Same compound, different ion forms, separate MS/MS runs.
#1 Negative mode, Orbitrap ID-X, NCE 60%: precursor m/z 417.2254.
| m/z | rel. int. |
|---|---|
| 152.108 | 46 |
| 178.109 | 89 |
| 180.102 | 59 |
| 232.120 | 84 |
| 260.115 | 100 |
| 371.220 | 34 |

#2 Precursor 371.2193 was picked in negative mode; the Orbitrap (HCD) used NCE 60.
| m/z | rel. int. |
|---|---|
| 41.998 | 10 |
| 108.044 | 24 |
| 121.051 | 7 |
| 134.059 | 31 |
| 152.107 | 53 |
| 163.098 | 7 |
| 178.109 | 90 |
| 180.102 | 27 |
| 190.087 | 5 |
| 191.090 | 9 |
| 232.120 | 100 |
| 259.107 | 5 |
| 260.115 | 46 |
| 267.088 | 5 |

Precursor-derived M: 372.2272 from 417.2254 as [M+HCOO]-; 372.2266 from 371.2193 as [M-H]-.
Based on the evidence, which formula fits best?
C19H28N6O2
Label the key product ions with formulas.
from the [M-H]- precursor, 260.115 C12H14N5O2-; 232.120 C11H14N5O-; 178.109 C8H12N5-; 152.107 C9H14NO-; 134.059 C6H6N4-
Structure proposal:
C1CCC(N2CC(C(=O)Nc3cnc(N4CCNCC4)nc3)CC2=O)CC1
